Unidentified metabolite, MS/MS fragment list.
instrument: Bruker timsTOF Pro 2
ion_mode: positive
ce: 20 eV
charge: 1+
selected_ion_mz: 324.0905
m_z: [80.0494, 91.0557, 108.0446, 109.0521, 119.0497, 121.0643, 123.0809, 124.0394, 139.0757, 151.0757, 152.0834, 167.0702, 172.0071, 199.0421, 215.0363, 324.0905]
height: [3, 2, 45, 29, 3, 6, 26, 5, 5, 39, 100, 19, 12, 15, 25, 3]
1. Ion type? [M+H]+
2. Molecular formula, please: C15H17NO5S
3. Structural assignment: COc1cc(S(=O)(=O)Nc2ccccc2O)c(OC)cc1C
4. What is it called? N-(2-hydroxyphenyl)-2,5-dimethoxy-4-methylbenzene-1-sulfonamide
